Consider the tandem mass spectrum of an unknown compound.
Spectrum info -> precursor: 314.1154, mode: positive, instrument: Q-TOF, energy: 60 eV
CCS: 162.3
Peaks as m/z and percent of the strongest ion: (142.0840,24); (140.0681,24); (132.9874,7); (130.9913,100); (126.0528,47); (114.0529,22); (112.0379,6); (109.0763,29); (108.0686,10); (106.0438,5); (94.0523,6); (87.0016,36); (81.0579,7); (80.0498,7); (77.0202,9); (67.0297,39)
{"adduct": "[M+H]+", "formula": "C11H18F3N3O2S", "smiles": "CCN(CCC(F)(F)F)S(=O)(=O)c1cn(C(C)C)cn1"}
